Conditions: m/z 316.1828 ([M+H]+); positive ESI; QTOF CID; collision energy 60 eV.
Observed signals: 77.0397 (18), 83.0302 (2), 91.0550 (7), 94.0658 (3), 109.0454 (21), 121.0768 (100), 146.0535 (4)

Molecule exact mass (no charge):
315.1747
Looking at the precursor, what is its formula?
C18H23FN3O+
Annotate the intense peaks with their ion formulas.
146.0535 C10H7F+, 109.0454 C7H6F+
The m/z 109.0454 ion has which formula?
C7H6F+
The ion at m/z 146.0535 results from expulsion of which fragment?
C8H16N3O
Do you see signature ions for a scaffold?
109.0454 = fluorobenzyl
What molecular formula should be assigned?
C18H22FN3O
Double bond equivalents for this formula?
9
Groups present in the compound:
amide; benzene ring; pyrazole; aryl fluoride
Connectivity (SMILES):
CC(CC(=O)NCc1cc2n(n1)CCC2)Cc1cccc(F)c1
So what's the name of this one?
4-(3-fluorophenyl)-3-methyl-N-({4H,5H,6H-pyrrolo[1,2-b]pyrazol-2-yl}methyl)butanamide
